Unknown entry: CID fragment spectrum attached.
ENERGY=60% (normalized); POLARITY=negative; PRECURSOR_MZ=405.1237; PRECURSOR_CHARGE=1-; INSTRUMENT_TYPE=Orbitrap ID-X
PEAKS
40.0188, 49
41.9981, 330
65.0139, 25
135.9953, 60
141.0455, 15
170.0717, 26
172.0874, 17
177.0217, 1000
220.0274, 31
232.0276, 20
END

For [M-H]- the neutral molecule weighs 405.1237 + 1.0073 = 406.1310.
87 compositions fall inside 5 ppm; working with C21H19ClN6O (+0.2 ppm; RDBE 15).
The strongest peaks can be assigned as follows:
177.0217 C9H6ClN2-, loss of C12H12N4O
41.9981 CNO-, loss of C20H18ClN5; cyanate
40.0188 C2H2N-, loss of C19H16ClN5O
Pieces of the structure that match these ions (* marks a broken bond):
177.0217 *c1cc(-c2ccc(Cl)cc2)n[nH]1
Final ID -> O=C(c1cc(-c2ccc(Cl)cc2)n[nH]1)N1CCCC(c2nnc3ccccn23)C1 | C21H19ClN6O
